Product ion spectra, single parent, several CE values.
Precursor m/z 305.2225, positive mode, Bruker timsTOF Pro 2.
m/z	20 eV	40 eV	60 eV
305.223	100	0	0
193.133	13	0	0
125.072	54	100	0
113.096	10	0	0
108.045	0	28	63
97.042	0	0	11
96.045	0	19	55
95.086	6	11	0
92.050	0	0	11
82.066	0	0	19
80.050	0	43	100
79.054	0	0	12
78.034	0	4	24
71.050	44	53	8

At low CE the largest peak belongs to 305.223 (C18H29N2O2+); by high CE, 80.050 (C5H6N+) is largest.
1. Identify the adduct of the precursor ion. [M+H]+
2. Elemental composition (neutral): C18H28N2O2
3. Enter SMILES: CC(C)OC1CC(NCc2ccnc(OC3CCCC3)c2)C1
4. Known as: N-{[2-(cyclopentyloxy)pyridin-4-yl]methyl}-3-(propan-2-yloxy)cyclobutan-1-amine
